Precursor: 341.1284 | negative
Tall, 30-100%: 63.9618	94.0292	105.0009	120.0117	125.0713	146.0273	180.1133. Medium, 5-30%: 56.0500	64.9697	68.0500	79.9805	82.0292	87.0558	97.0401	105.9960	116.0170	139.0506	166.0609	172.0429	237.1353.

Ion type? [M-H]-. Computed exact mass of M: 342.1362. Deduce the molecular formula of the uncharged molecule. C14H22N4O4S. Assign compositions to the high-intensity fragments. 180.1133 C9H14N3O-; 146.0273 C5H8NO2S-; 120.0117 C3H6NO2S-; 105.0009 C3H5O2S-; 63.9618 O2S-. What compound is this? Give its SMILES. Cn1cc(N2CCC(NS(=O)(=O)C3CC3)CC2)c(=O)n(C)c1=O. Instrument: Orbitrap ID-X. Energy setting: NCE 60.
